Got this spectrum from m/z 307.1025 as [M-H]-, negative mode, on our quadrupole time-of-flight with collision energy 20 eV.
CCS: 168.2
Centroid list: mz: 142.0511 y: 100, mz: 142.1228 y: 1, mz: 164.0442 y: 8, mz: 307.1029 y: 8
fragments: 164.0442 C5H5F3N3-, 142.0511 C6H8NO3-
formula: C11H15F3N4O3
smiles: FC(F)(F)c1nn(C)cc1NC(=O)NC1(CO)CCOC1
